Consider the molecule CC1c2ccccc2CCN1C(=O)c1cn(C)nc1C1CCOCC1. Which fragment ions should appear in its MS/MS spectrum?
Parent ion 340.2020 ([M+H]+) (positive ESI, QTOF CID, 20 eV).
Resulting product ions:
strong (>30%): 193.098 [C10H13N2O2+] 340.203 [C20H26N3O2+]
medium (5-30%): 147.093 [C9H11N2+] 165.103 [C9H13N2O+]
weak (<5%): 175.088 [C10H11N2O+] 322.193 [C20H24N3O+]
